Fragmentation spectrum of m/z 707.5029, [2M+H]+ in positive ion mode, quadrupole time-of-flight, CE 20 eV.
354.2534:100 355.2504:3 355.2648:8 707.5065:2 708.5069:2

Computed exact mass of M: 353.2467
What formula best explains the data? C22H31N3O
